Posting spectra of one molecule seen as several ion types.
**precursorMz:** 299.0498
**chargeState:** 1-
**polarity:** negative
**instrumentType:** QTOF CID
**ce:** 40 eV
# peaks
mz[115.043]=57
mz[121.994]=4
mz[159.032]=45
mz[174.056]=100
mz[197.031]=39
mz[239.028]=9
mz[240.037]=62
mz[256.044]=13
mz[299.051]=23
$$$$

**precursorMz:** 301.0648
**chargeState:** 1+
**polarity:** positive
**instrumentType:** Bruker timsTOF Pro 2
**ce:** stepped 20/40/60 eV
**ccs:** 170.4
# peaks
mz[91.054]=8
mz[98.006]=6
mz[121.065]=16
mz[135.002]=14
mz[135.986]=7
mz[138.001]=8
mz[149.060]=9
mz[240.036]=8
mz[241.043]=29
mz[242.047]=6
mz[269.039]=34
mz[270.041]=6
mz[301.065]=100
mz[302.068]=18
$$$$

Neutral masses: 300.0571 from 299.0498 as [M-H]-; 300.0575 from 301.0648 as [M+H]+.
Q: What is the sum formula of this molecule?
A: C15H12N2O3S
Q: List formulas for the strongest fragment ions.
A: from the [M-H]- precursor, 240.037 C13H8N2OS-; 239.028 C13H7N2OS-; 121.994 C5H2N2S-
Q: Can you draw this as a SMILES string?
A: COC(=O)c1ccc(Cc2nc3ccsc3c(=O)[nH]2)cc1
